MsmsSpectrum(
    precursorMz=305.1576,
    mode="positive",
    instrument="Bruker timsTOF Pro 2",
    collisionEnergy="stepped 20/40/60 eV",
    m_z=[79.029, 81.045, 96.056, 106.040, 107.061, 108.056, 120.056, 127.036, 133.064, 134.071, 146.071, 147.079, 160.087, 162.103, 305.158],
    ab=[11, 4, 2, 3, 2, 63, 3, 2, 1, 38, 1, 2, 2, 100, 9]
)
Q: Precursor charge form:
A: [M+H]+
Q: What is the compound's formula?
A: C16H18F2N4
Q: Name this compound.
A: N-[(2,5-difluorophenyl)methyl]-1-(pyrimidin-2-yl)piperidin-4-amine
Q: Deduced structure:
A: C1CN(c2ncccn2)CCC1NCc1cc(F)ccc1F
